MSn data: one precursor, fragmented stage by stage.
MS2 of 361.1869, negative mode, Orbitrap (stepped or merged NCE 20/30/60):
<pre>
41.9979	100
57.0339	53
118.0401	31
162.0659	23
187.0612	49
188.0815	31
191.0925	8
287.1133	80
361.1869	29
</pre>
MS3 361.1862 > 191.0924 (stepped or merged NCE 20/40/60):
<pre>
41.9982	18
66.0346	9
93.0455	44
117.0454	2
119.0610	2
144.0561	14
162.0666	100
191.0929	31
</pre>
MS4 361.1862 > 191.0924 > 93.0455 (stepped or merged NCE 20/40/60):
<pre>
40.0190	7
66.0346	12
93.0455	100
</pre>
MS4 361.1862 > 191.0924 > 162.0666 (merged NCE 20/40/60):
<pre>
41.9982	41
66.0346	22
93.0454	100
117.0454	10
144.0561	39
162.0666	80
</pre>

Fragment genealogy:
C18H25N4O4- -(C9H14O3)-> C9H11N4O- -(C4H6N2O)-> C5H5N2-
C18H25N4O4- -(C9H14O3)-> C9H11N4O- -(CH3N)-> C8H8N3O-
Anyone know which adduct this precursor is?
[M-H]-
Which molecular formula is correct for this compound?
C18H26N4O4
Which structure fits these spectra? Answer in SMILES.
CC(C)C(=O)Nc1ncccc1C(=O)NC1CN(C(=O)OC(C)(C)C)C1
Name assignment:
tert-butyl 3-[2-(2-methylpropanamido)pyridine-3-amido]azetidine-1-carboxylate
